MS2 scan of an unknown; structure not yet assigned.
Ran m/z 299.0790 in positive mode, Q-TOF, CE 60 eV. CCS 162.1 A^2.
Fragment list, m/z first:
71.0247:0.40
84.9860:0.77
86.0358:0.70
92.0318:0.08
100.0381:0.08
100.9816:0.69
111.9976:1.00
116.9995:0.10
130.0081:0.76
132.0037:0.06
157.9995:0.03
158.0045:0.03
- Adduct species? [M+H]+
- Composition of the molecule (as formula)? C9H13F3N4O2S
- Can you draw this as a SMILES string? CCCn1c(SCC(=O)NCC(F)(F)F)n[nH]c1=O
